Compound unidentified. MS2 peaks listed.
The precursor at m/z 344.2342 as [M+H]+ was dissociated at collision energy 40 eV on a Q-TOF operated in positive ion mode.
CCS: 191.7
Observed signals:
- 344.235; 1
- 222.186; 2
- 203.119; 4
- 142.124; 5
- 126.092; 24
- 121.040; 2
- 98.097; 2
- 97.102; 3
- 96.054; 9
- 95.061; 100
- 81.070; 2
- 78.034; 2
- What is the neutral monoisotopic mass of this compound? 343.2260
- What's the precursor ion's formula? C20H30N3O2+
- For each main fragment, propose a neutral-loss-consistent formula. 142.124 C8H16NO+, 126.092 C7H12NO+, 95.061 C5H7N2+
- What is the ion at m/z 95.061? C5H7N2+
- The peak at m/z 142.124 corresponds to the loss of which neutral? C12H14N2O
- Molecular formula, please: C20H29N3O2
- How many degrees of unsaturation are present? 8
- Substructure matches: amide; pyridine
- What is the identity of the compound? 4-(2-cyclohexylacetamido)-N-(pyridin-4-yl)cyclohexane-1-carboxamide
- Tentative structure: O=C(CC1CCCCC1)NC1CCC(C(=O)Nc2ccncc2)CC1
